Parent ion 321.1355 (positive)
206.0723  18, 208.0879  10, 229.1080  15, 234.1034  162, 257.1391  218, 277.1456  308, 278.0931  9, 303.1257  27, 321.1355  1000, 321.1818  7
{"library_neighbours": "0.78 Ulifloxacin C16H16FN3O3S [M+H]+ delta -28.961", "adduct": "[M+H]+", "formula": "C15H17FN4O3", "fragments": "277.1456 C14H18FN4O+; 257.1391 C14H17N4O+; 234.1034 C12H13FN3O+", "smiles": "CCn1cc(C(=O)O)c(=O)c2cc(F)c(N3CCNCC3)nc21", "name": "enoxacin", "instrument": "Orbitrap ID-X", "collision_energy": "NCE 20%"}
